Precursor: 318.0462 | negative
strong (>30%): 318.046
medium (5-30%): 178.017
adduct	[M-H]-
formula	C15H14ClN3OS
precursor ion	C15H13ClN3OS-
groups	alcohol; benzene ring; thiophene; pyrimidine; aryl chloride
smiles	OC(CCNc1ncnc2ccc(Cl)cc12)c1ccsc1
instrument	Orbitrap ID-X
collision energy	20% (normalized)
